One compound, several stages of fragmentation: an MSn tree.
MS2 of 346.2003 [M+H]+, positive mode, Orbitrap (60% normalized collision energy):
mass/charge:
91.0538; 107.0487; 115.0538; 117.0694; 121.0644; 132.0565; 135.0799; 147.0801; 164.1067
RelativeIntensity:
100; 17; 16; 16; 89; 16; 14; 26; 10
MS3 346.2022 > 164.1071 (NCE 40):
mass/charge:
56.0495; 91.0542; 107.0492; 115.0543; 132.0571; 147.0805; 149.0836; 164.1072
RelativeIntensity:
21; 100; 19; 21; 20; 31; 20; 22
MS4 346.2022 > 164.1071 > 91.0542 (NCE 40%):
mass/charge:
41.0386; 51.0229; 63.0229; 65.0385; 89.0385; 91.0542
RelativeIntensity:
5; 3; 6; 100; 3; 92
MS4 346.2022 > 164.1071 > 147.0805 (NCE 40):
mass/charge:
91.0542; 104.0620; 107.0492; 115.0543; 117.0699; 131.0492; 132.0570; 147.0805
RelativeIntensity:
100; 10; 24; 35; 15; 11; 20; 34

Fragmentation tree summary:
C20H28NO4+ -(C10H14O3)-> C10H14NO+ -(C3H7NO)-> C7H7+
C20H28NO4+ -(C10H14O3)-> C10H14NO+ -(H3N)-> C10H11O+
1. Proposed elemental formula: C20H27NO4
2. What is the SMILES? COc1ccc(C(O)C(C)NC(C)C(O)c2ccc(OC)cc2)cc1
